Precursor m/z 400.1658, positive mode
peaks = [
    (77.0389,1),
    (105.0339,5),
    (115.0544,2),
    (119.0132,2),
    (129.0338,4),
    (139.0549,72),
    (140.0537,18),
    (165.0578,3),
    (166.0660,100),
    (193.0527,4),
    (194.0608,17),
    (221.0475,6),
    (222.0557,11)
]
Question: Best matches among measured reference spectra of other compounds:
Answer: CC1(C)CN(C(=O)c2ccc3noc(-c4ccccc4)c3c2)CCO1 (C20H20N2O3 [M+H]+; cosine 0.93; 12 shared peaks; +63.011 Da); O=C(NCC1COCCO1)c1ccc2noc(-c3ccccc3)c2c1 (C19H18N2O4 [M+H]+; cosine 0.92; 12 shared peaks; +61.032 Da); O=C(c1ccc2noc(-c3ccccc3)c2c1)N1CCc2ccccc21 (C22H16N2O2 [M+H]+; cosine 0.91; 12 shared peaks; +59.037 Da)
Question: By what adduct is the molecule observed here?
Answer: [M+H]+
Question: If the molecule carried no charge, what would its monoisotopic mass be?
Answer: 399.1583
Question: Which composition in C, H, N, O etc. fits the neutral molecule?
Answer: C24H21N3O3
Question: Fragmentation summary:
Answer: 222.0557 C14H8NO2+; 221.0475 C14H7NO2+; 194.0608 C13H8NO+; 193.0527 C13H7NO+; 166.0660 C12H8N+; 129.0338 C9H5O+; 105.0339 C7H5O+
Question: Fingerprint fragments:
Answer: 105.0339 = benzoyl
Question: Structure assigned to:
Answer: N-[2-(morpholin-4-yl)phenyl]-3-phenyl-2,1-benzoxazole-5-carboxamide
Question: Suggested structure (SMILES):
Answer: O=C(Nc1ccccc1N1CCOCC1)c1ccc2noc(-c3ccccc3)c2c1
Question: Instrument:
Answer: Bruker timsTOF Pro 2
Question: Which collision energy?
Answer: 60 eV
Question: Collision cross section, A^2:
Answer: 200.8
